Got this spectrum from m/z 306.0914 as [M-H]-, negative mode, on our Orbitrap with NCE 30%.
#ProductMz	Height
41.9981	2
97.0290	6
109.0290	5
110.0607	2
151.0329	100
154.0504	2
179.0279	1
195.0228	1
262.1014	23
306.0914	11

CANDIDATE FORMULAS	C14H17N3O3S (-1.3 ppm), C8H16F3N3O6 (-1.4 ppm), C11H15F2N3O5 (+2.3 ppm), C16H18ClNO3 (+3.8 ppm), C11H18FN3O4S (-5.0 ppm); 26 CHNOPSFCl formulas within 5 ppm
FORMULA	C14H17N3O3S
FRAGMENTS	262.1014 C13H16N3OS-, 151.0329 C7H7N2S-, 109.0290 C6H5O2-, 97.0290 C5H5O2-
GROUPS	carboxylic acid, amide, pyrrolidine, thiophene, pyrazole
SMILES	Cc1nn(C)c2sc(C(=O)N3CCC(CC(=O)O)C3)cc12
